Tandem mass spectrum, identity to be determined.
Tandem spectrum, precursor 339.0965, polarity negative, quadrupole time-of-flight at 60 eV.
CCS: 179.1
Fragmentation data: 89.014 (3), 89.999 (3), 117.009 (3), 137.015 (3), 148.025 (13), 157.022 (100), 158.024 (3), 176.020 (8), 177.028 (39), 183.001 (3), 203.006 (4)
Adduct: [M-H]-
Formula: C16H15F3N2O3
Groups: amide, benzene ring, pyridine, trifluoromethyl
Smiles: CCOC(C(=O)Nc1cc(C(F)(F)F)c[nH]c1=O)c1ccccc1
Name: 2-ethoxy-N-[2-oxo-5-(trifluoromethyl)-1,2-dihydropyridin-3-yl]-2-phenylacetamide
